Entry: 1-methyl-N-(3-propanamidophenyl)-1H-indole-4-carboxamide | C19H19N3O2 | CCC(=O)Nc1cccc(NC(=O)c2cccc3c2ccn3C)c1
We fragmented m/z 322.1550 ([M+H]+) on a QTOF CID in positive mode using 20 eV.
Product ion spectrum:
158.061	100 (C10H8NO+)
322.155	61 (C19H20N3O2+)
132.081	36 (C9H10N+)
304.146	26 (C19H18N3O+)
191.082	6 (C10H11N2O2+)
130.066	2 (C9H8N+)
CCS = 181.1
